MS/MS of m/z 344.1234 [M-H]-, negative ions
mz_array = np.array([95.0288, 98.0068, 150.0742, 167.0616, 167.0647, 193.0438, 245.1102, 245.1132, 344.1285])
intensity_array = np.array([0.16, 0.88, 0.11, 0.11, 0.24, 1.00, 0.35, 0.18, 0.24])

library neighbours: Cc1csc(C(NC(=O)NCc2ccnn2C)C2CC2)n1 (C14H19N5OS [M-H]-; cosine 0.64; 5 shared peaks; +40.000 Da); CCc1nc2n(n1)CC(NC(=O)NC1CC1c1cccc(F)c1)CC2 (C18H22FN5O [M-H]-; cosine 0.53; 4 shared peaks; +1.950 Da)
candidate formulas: C18H20FN3OS (-1.3 ppm), C13H29ClNO3PS (+3.6 ppm), C17H25ClFNOS (-6.6 ppm), C14H20FN3O6 (-8.5 ppm); 67 CHNOPSFCl formulas within 10 ppm
formula: C18H20FN3OS
smiles: Cc1csc(C(NC(=O)NC2(c3cccc(F)c3)CC2)C2CC2)n1
instrument: Bruker timsTOF Pro 2
collision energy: 20 eV
ccs: 183.7
